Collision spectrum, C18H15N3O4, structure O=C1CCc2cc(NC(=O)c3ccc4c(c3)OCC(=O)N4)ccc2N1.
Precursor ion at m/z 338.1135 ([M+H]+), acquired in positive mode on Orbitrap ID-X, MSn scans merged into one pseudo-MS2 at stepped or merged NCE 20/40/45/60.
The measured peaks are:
51.023 6
65.039 38 C5H5+
77.038 3 C6H5+
78.034 17 C5H4N+
79.054 3 C6H7+
92.049 17 C6H6N+
105.033 5 C7H5O+
106.029 12 C6H4NO+
106.065 3 C7H8N+
120.044 7 C7H6NO+
124.039 6
133.076 13 C8H9N2+
148.039 14 C8H6NO2+
150.055 5 C8H8NO2+
161.071 16 C9H9N2O+
166.050 4
176.034 100 C9H6NO3+
338.113 17 C18H16N3O4+
